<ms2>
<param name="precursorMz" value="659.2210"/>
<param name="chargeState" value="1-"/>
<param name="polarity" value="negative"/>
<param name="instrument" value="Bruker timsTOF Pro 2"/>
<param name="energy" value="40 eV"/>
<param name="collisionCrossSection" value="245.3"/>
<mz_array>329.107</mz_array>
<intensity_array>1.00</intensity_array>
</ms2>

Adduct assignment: [2M-H]-. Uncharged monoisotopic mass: 330.1146. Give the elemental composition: C15H20ClFN2O3. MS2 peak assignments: 329.107 C15H19ClFN2O3-.
